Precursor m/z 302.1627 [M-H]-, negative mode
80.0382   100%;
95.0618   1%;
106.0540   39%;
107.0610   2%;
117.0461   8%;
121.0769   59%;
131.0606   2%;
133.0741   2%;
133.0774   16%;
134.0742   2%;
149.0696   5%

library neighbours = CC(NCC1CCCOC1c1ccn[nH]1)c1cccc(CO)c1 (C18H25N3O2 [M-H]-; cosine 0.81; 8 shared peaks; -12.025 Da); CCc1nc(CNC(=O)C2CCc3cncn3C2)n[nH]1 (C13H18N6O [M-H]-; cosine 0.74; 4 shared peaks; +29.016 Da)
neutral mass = 303.1695
formula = C15H21N5O2
precursor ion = C15H20N5O2-
fragments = 121.0769 C7H9N2-, 106.0540 C6H6N2-, 80.0382 C4H4N2-
groups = amide, pyrazole
smiles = Cc1cc(C(=O)NCC2CCCOC2c2ccn[nH]2)n(C)n1
name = 1,3-dimethyl-N-{[(2R,3S)-2-(1H-pyrazol-5-yl)oxan-3-yl]methyl}-1H-pyrazole-5-carboxamide
instrument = Bruker timsTOF Pro 2
collision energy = 60 eV
ccs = 176.4
